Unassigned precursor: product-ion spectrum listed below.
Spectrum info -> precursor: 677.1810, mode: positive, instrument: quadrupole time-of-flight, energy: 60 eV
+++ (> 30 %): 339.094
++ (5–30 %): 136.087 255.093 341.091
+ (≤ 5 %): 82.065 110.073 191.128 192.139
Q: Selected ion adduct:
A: [2M+H]+
Q: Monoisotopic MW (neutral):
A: 338.0871
Q: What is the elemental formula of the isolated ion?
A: C28H37N8O4S4+
Q: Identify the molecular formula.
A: C14H18N4O2S2
Q: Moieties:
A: sulfonamide, piperidine, thiophene
Q: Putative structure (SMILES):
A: O=S(=O)(c1cccs1)N1CCC(c2nnc3n2CCC3)CC1
